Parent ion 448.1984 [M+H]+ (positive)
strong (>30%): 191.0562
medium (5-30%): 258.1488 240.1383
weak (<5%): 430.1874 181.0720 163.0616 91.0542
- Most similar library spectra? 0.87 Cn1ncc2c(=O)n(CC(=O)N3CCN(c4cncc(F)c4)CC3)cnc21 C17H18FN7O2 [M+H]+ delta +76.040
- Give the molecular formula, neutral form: C24H25N5O4
- Looking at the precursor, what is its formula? C24H26N5O4+
- Structure, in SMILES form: COc1cccc(C(O)CN(Cc2ccccc2)C(=O)Cn2cnc3c(cnn3C)c2=O)c1
- Instrument: Orbitrap ID-X
- Energy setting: 20% (normalized)
